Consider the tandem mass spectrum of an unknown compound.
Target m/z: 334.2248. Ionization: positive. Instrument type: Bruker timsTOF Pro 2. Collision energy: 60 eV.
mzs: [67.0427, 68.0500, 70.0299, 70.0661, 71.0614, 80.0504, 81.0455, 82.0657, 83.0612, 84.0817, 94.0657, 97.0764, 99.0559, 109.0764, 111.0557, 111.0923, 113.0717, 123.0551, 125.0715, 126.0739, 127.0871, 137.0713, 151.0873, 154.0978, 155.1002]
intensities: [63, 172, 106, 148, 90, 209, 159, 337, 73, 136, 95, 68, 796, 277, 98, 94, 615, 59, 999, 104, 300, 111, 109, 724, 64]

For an [M+H]+ ion, the uncharged species has mass 334.2248 - 1.0073 = 333.2175 Da.
Taking C17H27N5O2 from the 12 candidates at 10 ppm (+3.1 ppm error, RDBE 7).
Fragment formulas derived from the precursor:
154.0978 C7H12N3O+, loss of C10H16N2O
125.0715 C6H9N2O+, loss of C11H19N3O
113.0717 C5H9N2O+, loss of C12H19N3O
99.0559 C4H7N2O+, loss of C13H21N3O
82.0657 C5H8N+, loss of C12H20N4O2
Cleaved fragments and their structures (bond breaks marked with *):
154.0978 *CN1CC(N2CCNC2=O)C1
99.0559 *C(*)N1CCNC1=O
This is 1-(1-{[(2R,3S)-2-(1-ethyl-1H-pyrazol-4-yl)oxan-3-yl]methyl}azetidin-3-yl)imidazolidin-2-one (C17H27N5O2): CCn1cc(C2OCCCC2CN2CC(N3CCNC3=O)C2)cn1
